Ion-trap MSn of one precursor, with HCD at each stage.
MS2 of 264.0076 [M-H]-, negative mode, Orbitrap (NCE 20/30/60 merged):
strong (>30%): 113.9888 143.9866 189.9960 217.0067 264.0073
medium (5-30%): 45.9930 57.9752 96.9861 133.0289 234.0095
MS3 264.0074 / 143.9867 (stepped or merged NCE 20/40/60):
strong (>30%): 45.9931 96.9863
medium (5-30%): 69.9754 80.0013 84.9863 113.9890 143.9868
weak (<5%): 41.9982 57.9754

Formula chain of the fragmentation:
C10H6N3O4S-, minus C7H4O2 gives C3H2N3O2S-
formula: C10H7N3O4S
class: Benzenoids > Benzene and substituted derivatives > Benzoic acids and derivatives
name: Tizoxanide
smiles: C(=O)(Nc1ncc([N+](=O)[O-])s1)c1ccccc1O
